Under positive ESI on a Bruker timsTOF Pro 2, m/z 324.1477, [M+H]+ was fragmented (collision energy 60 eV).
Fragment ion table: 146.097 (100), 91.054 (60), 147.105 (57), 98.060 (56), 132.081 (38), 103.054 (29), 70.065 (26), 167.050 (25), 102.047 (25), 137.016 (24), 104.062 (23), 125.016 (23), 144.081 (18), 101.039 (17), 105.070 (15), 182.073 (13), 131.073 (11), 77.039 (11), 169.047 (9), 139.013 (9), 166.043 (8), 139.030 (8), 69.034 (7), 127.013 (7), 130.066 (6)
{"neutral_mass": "323.1401", "diagnostic_ions": "125.016 = chlorobenzyl, 91.054 = benzyl/tropylium, 70.065 = pyrrolinium (proline/pyrrolidine immonium)", "formula": "C16H22ClN3O2", "smiles": "CN(C)CC(NC(=O)CN1CCCC1=O)c1ccc(Cl)cc1"}
